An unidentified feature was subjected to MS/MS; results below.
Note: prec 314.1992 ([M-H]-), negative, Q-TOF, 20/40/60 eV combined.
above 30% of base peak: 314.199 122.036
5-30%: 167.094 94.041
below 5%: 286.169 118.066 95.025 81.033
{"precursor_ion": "C17H24N5O-", "fragments": "167.094 C7H11N4O-; 122.036 C5H4N3O-; 118.066 C8H8N-; 94.041 C4H4N3-", "formula": "C17H25N5O", "rdbe": "8", "groups": "amide, tertiary amine, benzene ring", "smiles": "CCN(Cc1ccc(CN(C)C)cc1)C(=O)CCc1nnc[nH]1"}
